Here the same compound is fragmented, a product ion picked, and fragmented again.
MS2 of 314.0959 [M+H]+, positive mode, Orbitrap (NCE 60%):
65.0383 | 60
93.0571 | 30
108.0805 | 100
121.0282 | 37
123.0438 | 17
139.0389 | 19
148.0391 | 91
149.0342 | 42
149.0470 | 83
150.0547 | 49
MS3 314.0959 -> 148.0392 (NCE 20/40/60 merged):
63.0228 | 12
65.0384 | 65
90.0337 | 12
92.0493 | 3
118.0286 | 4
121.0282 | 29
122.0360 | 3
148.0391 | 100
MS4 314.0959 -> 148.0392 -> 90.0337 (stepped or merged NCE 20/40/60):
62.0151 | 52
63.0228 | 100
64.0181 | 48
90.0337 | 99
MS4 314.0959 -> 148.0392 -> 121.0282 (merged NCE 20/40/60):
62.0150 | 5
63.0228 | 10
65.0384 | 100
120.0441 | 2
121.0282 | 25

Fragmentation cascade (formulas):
C16H16N3O2S+ -(C8H10N2S)-> C8H6NO2+ -(C2H2O2)-> C6H4N+
C16H16N3O2S+ -(C8H10N2S)-> C8H6NO2+ -(CHN)-> C7H5O2+
Which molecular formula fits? C16H15N3O2S. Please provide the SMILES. O1COc2cc(C=NNC(=S)Nc3cccc(C)c3)ccc21. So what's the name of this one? 1,3-benzodioxole-5-carbaldehyde N-(3-methylphenyl)thiosemicarbazone.
